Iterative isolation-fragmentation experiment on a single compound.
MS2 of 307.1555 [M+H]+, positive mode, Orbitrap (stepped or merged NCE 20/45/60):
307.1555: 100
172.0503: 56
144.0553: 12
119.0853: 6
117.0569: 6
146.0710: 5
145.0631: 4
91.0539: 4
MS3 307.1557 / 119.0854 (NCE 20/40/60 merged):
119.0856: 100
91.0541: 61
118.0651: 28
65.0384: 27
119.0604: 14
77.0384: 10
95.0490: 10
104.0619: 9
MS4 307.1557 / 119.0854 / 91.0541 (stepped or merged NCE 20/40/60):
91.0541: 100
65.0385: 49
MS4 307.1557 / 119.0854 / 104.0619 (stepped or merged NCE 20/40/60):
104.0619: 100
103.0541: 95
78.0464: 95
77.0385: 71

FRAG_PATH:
C18H19N4O+, minus C9H8N4O gives C9H11+, minus C2H4 gives C7H7+
C18H19N4O+, minus C9H8N4O gives C9H11+, minus CH3 gives C8H8+
Which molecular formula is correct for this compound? C18H18N4O. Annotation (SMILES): Cc1cc(C)c(NC(=O)c2ccc(-n3cccn3)nc2)c(C)c1.
